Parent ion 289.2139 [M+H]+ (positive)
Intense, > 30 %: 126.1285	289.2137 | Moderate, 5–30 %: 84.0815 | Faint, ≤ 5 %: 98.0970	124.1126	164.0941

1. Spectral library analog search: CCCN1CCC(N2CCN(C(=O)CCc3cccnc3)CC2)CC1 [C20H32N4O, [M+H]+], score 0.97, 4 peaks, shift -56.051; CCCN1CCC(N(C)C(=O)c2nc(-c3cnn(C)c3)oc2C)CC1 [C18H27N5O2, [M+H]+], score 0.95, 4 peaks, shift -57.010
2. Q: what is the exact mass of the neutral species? 288.2062
3. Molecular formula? C15H24N6
4. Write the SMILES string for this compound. CCCN1CCC(Nc2cc(CC)nc3ncnn23)CC1
5. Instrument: Bruker timsTOF Pro 2
6. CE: stepped 20/40/60 eV
7. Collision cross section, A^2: 170.5
